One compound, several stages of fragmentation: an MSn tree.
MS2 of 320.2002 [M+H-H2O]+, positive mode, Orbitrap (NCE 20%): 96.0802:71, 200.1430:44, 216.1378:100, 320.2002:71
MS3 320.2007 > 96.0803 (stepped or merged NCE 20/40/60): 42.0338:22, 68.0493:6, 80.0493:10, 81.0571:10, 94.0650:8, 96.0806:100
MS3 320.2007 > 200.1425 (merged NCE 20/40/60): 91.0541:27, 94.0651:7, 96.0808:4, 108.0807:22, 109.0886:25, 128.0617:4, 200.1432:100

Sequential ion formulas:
C22H26NO+ -(C16H16O)-> C6H10N+
C22H26NO+ -(C8H8O)-> C14H18N+
Question: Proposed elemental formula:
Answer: C22H27NO2
Question: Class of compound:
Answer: Organooxygen compounds / Carbonyl compounds
Question: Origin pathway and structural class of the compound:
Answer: Alkaloids / Lysine alkaloids
Question: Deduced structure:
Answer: CN1C(CC(=O)c2ccccc2)CCCC1CC(O)c1ccccc1
Question: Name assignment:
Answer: lobeline
Question: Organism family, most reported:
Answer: Campanulaceae
